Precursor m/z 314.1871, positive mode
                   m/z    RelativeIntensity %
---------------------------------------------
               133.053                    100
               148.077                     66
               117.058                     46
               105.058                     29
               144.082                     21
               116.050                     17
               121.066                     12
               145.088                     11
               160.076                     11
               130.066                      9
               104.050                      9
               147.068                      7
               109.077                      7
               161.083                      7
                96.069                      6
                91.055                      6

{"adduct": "[M+H]+", "candidate_formulas": "C11H23N9S (+0.4 ppm), C10H25ClFN7O (+1.6 ppm), C18H23N3O2 (+2.5 ppm), C13H24ClN7 (+5.3 ppm), C15H24F5N (-9.8 ppm); 25 CHNOPSFCl formulas within 10 ppm", "formula": "C18H23N3O2", "groups": "amide, methoxy, benzene ring, imidazole", "smiles": "COc1ccc2c(c1)CCCN2C(=O)Cn1ccnc1C(C)C", "name": "1-(6-methoxy-1,2,3,4-tetrahydroquinolin-1-yl)-2-[2-(propan-2-yl)-1H-imidazol-1-yl]ethan-1-one", "instrument": "Bruker timsTOF Pro 2", "collision_energy": "60 eV", "ccs": "178.4"}
